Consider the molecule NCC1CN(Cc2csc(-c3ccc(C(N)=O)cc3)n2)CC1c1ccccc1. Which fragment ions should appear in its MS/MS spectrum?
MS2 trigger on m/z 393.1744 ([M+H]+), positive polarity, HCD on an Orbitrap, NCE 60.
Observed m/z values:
peak_list = [
    (217.043,41),
    (184.063,3),
    (160.112,2),
    (158.096,2),
    (147.055,22),
    (146.096,3),
    (131.085,4),
    (130.029,3),
    (129.070,8),
    (91.054,8),
    (70.995,100),
    (44.979,19)
]
